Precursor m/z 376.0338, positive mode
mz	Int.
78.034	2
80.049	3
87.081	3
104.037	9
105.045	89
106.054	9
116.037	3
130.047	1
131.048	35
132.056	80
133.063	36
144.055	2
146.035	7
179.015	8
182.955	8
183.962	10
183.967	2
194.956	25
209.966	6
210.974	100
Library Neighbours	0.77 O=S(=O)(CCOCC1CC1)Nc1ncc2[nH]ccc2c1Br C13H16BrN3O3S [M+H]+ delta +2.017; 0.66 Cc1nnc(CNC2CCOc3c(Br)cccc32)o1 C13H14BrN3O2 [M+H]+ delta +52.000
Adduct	[M+H]+
Formula	C13H18BrN3O3S
Groups	methoxy; sulfonamide; pyridine; aryl bromide
Smiles	[nH]1ccc2c(Br)c(NS(=O)(=O)CC(OC)C(C)C)ncc12
Instrument	Bruker timsTOF Pro 2
Collision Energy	60 eV
Ccs	174.2
